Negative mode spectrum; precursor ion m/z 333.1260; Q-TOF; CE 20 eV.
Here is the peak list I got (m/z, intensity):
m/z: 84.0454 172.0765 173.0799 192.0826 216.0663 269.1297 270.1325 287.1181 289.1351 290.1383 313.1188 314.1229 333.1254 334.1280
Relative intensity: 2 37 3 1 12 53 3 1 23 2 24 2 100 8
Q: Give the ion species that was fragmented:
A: [M+HCOO]-
Q: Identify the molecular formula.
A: C16H17FN2O2
Q: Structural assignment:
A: CCc1cccc(C)c1NC(=O)Cn1cc(F)ccc1=O
